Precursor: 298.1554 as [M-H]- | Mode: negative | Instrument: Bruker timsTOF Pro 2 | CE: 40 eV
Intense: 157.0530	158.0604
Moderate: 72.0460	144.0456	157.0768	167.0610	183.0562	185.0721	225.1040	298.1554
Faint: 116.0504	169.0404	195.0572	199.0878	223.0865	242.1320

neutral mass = 299.1634
fragments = 167.0610 C11H7N2-; 158.0604 C10H8NO-; 157.0768 C10H9N2-; 157.0530 C10H7NO-; 144.0456 C9H6NO-
formula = C17H21N3O2
rdbe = 9
smiles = CCC(=O)NC1CCN(Cc2cc(=O)[nH]c3ccccc23)C1
